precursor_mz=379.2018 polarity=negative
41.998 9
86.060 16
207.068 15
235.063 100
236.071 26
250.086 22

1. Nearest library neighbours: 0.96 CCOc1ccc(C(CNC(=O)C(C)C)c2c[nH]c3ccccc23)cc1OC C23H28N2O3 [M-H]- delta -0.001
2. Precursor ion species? [M-H]-
3. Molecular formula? C23H28N2O3
4. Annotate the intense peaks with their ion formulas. 250.086 C16H12NO2-; 86.060 C4H8NO-; 41.998 CNO-
5. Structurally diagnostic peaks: 41.998 = cyanate
6. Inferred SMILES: CCCC(=O)NCC(c1ccc(OCC)c(OC)c1)c1c[nH]c2ccccc12
7. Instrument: Orbitrap ID-X
8. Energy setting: 60% (normalized)
